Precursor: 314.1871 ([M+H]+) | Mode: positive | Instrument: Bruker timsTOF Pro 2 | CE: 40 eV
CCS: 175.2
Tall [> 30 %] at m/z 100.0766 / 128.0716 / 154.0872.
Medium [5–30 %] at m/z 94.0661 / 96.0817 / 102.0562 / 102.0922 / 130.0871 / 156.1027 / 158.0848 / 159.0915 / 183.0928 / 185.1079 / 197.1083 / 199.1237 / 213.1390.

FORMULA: C18H23N3O2
SMILES: COC(=O)CN1CCC(Nc2ccc(C)c3ncccc23)CC1
NAME: methyl 2-{4-[(8-methylquinolin-5-yl)amino]piperidin-1-yl}acetate
